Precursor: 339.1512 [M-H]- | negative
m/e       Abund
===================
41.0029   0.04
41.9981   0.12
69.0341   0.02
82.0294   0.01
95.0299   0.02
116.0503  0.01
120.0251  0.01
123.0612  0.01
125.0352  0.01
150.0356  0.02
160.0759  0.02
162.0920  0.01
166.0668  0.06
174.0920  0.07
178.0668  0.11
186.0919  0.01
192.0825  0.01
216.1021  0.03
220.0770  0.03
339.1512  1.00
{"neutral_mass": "340.1587", "formula": "C20H21FN2O2", "fragments": "178.0668 C10H9FNO-, 174.0920 C11H12NO-, 166.0668 C12H8N-, 41.9981 CNO-, 41.0029 C2HO-", "smiles": "Cc1ccc(CN2CC(C(=O)CNc3ccc(F)cc3)CC2=O)cc1", "instrument": "Orbitrap ID-X", "collision_energy": "merged NCE 20/45/60"}
